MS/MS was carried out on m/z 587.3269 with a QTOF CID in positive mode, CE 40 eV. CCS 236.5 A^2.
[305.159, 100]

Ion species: [2M+Na]+. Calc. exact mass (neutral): 282.1692. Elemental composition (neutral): C13H22N4O3. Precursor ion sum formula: C26H44N8NaO6+. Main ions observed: 305.159 C13H22N4NaO3+.
